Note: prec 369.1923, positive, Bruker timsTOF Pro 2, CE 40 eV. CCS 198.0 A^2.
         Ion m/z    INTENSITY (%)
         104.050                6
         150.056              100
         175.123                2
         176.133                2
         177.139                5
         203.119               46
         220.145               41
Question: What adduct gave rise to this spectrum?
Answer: [M+H]+
Question: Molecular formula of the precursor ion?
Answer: C20H25N4O3+
Question: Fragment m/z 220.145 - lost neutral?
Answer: C8H7NO2
Question: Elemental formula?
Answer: C20H24N4O3
Question: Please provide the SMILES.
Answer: O=C(NC(Cc1ccncc1)C(=O)O)c1ccc(N2CCCCCC2)nc1
